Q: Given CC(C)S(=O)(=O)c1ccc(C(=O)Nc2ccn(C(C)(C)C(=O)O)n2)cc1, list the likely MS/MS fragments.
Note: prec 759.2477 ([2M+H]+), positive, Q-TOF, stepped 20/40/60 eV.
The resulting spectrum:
          m/z  intensidad %    asignación
      252.044             3  C10H10N3O3S+
      294.091             9  C13H16N3O3S+
      334.122            28  C16H20N3O3S+
      380.128           100  C17H22N3O5S+
CCS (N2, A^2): 262.8
